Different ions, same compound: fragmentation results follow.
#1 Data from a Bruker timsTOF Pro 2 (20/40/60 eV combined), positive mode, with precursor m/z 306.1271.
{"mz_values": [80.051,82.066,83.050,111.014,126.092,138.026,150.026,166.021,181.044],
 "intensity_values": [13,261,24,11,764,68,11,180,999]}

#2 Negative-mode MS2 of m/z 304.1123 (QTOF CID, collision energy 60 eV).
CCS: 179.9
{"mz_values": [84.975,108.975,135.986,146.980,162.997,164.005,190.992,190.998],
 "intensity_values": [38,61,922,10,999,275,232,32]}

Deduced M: 305.1198 from 306.1271 as [M+H]+; 305.1196 from 304.1123 as [M-H]-.
Elemental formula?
C15H19N3O2S
Annotated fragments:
from the [M+H]+ precursor, 181.044 C8H9N2OS+; 166.021 C7H6N2OS+; 138.026 C6H6N2S+; 126.092 C7H12NO+; 82.066 C5H8N+
Please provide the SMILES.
COc1ccc2nc(NC(=O)CC3CCNCC3)sc2c1
